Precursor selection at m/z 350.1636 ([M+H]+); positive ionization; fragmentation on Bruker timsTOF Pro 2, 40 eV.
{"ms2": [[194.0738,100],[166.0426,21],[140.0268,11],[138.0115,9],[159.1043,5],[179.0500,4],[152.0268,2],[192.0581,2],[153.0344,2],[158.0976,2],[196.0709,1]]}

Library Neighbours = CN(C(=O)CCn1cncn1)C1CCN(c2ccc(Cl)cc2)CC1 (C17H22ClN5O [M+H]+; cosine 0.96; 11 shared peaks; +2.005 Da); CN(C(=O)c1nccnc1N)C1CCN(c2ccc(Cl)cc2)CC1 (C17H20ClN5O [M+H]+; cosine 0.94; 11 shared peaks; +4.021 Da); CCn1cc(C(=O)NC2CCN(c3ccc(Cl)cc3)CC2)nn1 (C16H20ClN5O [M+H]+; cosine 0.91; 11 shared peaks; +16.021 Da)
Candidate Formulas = C18H24ClN3O2 (+1.8 ppm), C11H18F3N9O (-6.6 ppm), C15H28ClN3O2S (-7.9 ppm), C10H25F2N5O4S (-9.2 ppm); 54 CHNOPSFCl formulas within 10 ppm
Formula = C18H24ClN3O2
Precursor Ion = C18H25ClN3O2+
Fragments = 194.0738 C11H13ClN+, 166.0426 C9H9ClN+, 159.1043 C11H13N+, 140.0268 C7H7ClN+, 138.0115 C7H5ClN+
Smiles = CN(CCN1C(=O)CCC1=O)C1CCN(c2ccc(Cl)cc2)CC1
